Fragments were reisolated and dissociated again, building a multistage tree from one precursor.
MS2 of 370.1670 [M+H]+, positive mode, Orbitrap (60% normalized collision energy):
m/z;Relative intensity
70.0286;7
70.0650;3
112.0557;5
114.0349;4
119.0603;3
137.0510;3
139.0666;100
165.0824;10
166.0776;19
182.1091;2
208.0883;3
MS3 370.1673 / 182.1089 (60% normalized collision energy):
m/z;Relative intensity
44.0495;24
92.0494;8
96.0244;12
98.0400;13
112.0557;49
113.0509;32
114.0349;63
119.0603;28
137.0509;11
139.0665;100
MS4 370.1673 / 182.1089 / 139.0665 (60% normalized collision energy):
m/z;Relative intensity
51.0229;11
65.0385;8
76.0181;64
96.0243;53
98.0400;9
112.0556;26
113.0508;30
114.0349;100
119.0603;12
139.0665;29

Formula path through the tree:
C19H21FN5O2+, minus C10H8N2O2 gives C9H13FN3+, minus C2H5N gives C7H8FN2+
Formula	C19H20FN5O2
Smiles	O=C1NCCc2ccc(NC(=O)N3CCN(c4ncccc4F)CC3)cc21
